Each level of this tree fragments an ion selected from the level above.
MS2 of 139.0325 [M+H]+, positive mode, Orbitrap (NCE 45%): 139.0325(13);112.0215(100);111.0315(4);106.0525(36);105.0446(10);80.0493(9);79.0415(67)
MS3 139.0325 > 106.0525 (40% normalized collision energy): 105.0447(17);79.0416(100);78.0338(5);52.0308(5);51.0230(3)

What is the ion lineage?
C6H7N2S+ -(HS)-> C6H6N2+
Neutral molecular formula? C6H6N2S. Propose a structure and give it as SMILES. NC(=S)c1ccncc1. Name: Thioisonicotinamide.
